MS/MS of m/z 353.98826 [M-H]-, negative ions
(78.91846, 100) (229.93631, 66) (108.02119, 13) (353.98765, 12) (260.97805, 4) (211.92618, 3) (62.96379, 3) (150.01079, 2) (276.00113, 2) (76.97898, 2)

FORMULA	C14H15BrNO3P
FRAGMENTS	229.93631 C7H6BrNOP-; 211.92618 C7H4BrNP-; 78.91846 Br-
SMILES	COc1ccc(OP(C)(=O)Nc2cccc(Br)c2)cc1
INSTRUMENT	Orbitrap ID-X, MSn scans merged into one pseudo-MS2
COLLISION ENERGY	merged NCE 20/30/40/60
